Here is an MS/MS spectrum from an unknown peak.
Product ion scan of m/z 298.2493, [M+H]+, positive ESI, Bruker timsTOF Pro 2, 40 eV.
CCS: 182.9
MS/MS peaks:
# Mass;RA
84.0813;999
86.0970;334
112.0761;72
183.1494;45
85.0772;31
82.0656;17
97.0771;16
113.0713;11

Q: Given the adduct [M+H]+, what is the neutral mass? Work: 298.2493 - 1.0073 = 297.2420 Da.
Got 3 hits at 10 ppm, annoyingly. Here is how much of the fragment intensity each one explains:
C16H31N3O2 +1.3 ppm, 100%
C9H28FN9O +6.5 ppm, 25%
C14H30F3N3 +9.6 ppm, 22%
C16H31N3O2 was retained as the molecular formula: +1.3 ppm, RDBE 3, best fragment agreement.
How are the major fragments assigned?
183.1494 C10H19N2O+, loss of C6H13NO
112.0761 C6H10NO+, loss of C10H22N2O
86.0970 C5H12N+, loss of C11H20N2O2
85.0772 C4H9N2+, loss of C12H23NO2
84.0813 C5H10N+, loss of C11H22N2O2
The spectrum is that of 2-[cyclopropyl(methyl)amino]-1-[4-(2-hydroxy-3,3-dimethylbutyl)piperazin-1-yl]ethan-1-one, C16H31N3O2, SMILES CN(CC(=O)N1CCN(CC(O)C(C)(C)C)CC1)C1CC1.
